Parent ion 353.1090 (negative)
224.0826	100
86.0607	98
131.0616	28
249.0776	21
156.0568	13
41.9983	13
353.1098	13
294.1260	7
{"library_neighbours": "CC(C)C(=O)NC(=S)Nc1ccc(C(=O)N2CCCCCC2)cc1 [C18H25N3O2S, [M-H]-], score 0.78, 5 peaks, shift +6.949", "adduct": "[M-H]-", "formula": "C18H18N4O2S", "diagnostic_ions": "41.9983 = cyanate", "rdbe": "12", "smiles": "Cc1cc(-c2nc3ncccc3o2)ccc1NC(=S)NC(=O)C(C)C", "instrument": "Orbitrap ID-X", "collision_energy": "NCE 20/30/60 merged"}
